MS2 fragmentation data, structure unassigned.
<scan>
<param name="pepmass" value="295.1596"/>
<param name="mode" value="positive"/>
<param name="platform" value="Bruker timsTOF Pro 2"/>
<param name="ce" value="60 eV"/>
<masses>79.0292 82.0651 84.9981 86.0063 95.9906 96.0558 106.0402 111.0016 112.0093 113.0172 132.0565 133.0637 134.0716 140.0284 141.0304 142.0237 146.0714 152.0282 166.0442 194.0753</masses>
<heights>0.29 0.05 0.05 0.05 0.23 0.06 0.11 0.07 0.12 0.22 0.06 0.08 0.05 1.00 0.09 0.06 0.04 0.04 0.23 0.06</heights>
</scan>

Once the [M+H]+ adduct is accounted for, M = 295.1596 - 1.0073 = 294.1523 Da.
With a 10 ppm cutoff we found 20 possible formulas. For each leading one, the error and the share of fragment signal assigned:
C11H23FN4O2S -0.9 ppm, 18%
C14H22N4OS +3.0 ppm, 95%
C13H24ClFN2O2 +4.4 ppm, 60%
C12H24FN2O3P +5.0 ppm, 24%
C11H20F2N4O3 +6.7 ppm, 49%
Unlike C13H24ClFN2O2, C14H22N4OS can explain m/z 95.9906, namely as C4H2NS+.
Top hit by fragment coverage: C14H22N4OS [+3.0 ppm, RDBE 6]
Formulas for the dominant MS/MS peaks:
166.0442 C7H8N3S+, loss of C7H15NO
140.0284 C5H6N3S+, loss of C9H17NO
113.0172 C4H5N2S+, loss of C10H18N2O
95.9906 C4H2NS+, loss of C10H21N3O
79.0292 C4H3N2+, loss of C10H20N2OS
Proposed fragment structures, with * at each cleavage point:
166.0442 *N(*)c1ccc(SC(C)C)nn1
113.0172 *Sc1ccc(*)nn1
79.0292 *c1ccc(*)nn1
The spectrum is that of N-{1-[6-(propan-2-ylsulfanyl)pyridazin-3-yl]piperidin-4-yl}acetamide, C14H22N4OS, SMILES CC(=O)NC1CCN(c2ccc(SC(C)C)nn2)CC1.
